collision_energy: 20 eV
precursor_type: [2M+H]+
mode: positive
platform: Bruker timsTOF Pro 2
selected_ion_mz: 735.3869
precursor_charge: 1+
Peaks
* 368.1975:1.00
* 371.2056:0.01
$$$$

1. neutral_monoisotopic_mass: 367.1896
2. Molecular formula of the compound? C21H25N3O3
3. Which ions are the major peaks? 368.1975 C21H26N3O3+
